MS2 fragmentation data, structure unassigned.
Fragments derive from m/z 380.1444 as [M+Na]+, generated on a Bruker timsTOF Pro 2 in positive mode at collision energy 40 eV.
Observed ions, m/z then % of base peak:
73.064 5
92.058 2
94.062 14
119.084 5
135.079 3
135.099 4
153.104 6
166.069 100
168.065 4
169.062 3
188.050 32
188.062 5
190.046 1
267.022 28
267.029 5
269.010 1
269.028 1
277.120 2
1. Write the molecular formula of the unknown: C16H27N3O2S2
2. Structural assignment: Cc1csc(C2(NS(=O)(=O)N(C)C3CCCCC3)CCCC2)n1
